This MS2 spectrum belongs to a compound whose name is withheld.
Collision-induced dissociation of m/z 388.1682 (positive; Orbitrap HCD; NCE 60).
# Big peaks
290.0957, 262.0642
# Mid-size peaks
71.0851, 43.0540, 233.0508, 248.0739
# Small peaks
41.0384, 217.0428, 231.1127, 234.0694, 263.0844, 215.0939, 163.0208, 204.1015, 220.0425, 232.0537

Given [M+H]+, one obtains M = 388.1682 - 1.0073 = 387.1609 Da.
Candidate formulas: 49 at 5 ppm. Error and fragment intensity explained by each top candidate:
C14H26N7O2PS +0.8 ppm, 100%
C20H25N3O3S -1.9 ppm, 100%
C13H22FN9O2S +2.1 ppm, 100%
Candidate C20H25N3O3S preferred (-1.9 ppm, RDBE 10); candidates such as C14H26N7O2PS achieve the same coverage only with more heteroatom kinds.
Fragment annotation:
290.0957 C14H16N3O2S+, loss of C6H10O
262.0642 C12H12N3O2S+, loss of C8H14O
233.0508 C12H11NO2S+, loss of C8H15N2O
71.0851 C5H11+, loss of C15H15N3O3S
43.0540 C3H7+, loss of C17H19N3O3S
The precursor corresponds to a C20H25N3O3S species with structure CCC(CC)C(=O)Nc1nc(-c2ccc3c(c2)N(CC)C(=O)CO3)c(C)s1.
